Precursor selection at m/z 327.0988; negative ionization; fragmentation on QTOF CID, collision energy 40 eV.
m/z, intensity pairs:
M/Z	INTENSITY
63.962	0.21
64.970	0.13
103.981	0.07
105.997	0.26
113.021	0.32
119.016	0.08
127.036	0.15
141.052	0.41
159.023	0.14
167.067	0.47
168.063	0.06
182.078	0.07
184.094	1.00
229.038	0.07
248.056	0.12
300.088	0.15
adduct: [M-H]-
neutral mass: 328.1057
precursor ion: C15H17F2N2O2S-
fragments: 300.088 C14H16F2NO2S-; 184.094 C10H12F2N-; 167.067 C10H9F2-; 141.052 C8H7F2-; 127.036 C7H5F2-; 113.021 C6H3F2-; 105.997 C2H4NO2S-; 63.962 O2S-
neutral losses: CHN (hydrogen cyanide) to 300.088
formula: C15H18F2N2O2S
rdbe: 7
groups: nitrile, sulfonamide, benzene ring, aryl fluoride
smiles: CC(CCc1ccc(F)c(F)c1)NS(=O)(=O)CC1(C#N)CC1
